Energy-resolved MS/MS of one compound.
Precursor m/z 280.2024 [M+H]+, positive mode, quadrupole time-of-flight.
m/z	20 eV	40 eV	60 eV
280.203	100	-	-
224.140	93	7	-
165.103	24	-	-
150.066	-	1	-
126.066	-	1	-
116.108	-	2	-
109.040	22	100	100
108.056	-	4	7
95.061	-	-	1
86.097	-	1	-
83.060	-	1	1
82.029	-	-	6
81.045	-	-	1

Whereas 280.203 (C15H26N3O2+) is the most intense fragment under gentle conditions, 109.040 (C5H5N2O+) prevails under harsh ones.
Question: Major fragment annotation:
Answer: 224.140 C11H18N3O2+; 165.103 C9H13N2O+; 109.040 C5H5N2O+
Question: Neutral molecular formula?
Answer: C15H25N3O2
Question: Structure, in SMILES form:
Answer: Cc1c(C(=O)NC2COCC2(C)C)cnn1C(C)(C)C
